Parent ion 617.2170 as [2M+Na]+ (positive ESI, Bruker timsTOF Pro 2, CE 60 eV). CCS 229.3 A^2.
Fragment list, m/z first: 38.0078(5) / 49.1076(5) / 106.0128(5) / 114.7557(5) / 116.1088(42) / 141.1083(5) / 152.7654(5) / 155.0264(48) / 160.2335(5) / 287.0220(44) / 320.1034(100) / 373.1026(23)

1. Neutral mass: 297.1147
2. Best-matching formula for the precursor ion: C26H38N6NaO6S2+
3. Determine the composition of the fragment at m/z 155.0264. C6H7N2OS+
4. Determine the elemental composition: C13H19N3O3S
5. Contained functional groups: amide, methoxy, piperidine, thiazole
6. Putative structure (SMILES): n1c(NC(=O)C(=O)N2CCCC(OC)C2)sc(C)c1C
